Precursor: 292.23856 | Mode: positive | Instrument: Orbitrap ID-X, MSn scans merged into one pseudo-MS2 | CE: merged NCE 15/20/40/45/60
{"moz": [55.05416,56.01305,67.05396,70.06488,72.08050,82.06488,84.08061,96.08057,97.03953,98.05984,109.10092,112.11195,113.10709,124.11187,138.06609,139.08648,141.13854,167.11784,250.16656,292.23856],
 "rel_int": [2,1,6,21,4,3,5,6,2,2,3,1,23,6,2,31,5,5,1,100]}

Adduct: [M+H]+
Candidate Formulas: C17H29N3O (+0.8 ppm), C14H30FN3O2 (-3.2 ppm), C15H34NO2P (-4.9 ppm)
Formula: C17H29N3O
Precursor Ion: C17H30N3O+
Fragments: 139.08648 C7H11N2O+, 113.10709 C6H13N2+, 70.06488 C4H8N+
Diagnostic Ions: 70.06488 = pyrrolinium (proline/pyrrolidine immonium)
Groups: tertiary amine, urea, pyrrolidine
Smiles: O=C(NCC12CCC(CC1)C2)N1CCC(N2CCCC2)C1
